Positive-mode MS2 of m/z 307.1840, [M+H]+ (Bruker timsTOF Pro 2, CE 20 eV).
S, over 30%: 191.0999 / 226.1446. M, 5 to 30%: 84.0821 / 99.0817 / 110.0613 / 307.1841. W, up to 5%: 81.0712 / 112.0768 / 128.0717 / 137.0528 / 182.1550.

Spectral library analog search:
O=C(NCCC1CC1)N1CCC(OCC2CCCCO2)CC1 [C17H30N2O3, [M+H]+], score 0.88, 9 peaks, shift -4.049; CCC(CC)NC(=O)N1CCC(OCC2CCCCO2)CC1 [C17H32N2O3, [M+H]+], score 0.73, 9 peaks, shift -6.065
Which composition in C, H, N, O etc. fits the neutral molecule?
C14H24F2N2O3
Peak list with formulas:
226.1446 C12H20NO3+; 191.0999 C8H13F2N2O+; 99.0817 C6H11O+
Which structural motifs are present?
urea; piperidine
Elucidated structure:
O=C(NCC(F)F)N1CCC(OCC2CCCCO2)CC1
